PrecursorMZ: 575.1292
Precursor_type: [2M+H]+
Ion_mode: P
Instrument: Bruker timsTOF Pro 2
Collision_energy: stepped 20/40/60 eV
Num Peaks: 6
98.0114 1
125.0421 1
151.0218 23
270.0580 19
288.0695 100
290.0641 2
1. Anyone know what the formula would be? C15H13NO3S
2. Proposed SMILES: O=C(O)c1cccc(NC(=O)c2cc3c(s2)CCC3)c1
3. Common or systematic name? 3-{4H,5H,6H-cyclopenta[b]thiophene-2-amido}benzoic acid
